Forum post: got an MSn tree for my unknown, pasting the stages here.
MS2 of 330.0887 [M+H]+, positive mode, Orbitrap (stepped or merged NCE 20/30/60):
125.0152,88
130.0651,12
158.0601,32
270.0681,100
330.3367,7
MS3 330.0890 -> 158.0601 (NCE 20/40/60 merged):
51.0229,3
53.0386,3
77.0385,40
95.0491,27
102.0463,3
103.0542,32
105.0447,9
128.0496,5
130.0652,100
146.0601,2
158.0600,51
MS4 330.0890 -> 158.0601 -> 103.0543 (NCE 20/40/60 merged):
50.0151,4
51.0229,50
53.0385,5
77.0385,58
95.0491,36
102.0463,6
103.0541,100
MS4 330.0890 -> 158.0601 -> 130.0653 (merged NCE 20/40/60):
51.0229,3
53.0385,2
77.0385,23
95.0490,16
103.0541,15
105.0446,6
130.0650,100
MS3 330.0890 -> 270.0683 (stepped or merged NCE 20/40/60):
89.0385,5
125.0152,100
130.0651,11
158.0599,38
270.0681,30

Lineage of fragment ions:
C18H17ClNO3+ -(C8H9ClO2)-> C10H8NO+ -(C2HNO)-> C8H7+
C18H17ClNO3+ -(C8H9ClO2)-> C10H8NO+ -(CO)-> C9H8N+
C18H17ClNO3+ -(C2H4O2)-> C16H13ClNO+
FORMULA	C18H16ClNO3
SMILES	CC(=O)CC1(O)C(=O)N(Cc2ccccc2Cl)c2ccccc21
NAME	1-(2-chlorobenzyl)-3-hydroxy-3-(2-oxopropyl)-1,3-dihydro-2H-indol-2-one
